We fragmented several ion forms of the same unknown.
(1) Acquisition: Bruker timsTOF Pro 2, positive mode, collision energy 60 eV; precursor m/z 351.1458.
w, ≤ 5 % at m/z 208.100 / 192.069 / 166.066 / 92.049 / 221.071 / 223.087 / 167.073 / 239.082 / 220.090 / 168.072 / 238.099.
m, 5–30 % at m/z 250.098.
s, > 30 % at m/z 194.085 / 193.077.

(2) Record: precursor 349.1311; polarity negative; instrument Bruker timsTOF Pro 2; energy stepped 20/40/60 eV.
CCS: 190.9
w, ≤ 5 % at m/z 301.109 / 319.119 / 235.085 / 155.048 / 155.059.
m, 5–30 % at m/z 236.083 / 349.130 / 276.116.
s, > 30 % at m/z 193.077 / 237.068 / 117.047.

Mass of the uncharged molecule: 350.1385 from 351.1458 as [M+H]+; 350.1384 from 349.1311 as [M-H]-.
Question: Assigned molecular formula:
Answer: C19H18N4O3
Question: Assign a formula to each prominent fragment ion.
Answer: from the [M-H]- precursor, 301.109 C18H13N4O-, 276.116 C17H14N3O-, 236.083 C14H10N3O-, 193.077 C13H9N2-, 117.047 C7H5N2-
Question: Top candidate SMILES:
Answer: C1OCCN(C(=O)c2ccc(-n3cnc4ccccc43)cc2)C1C(N)=O
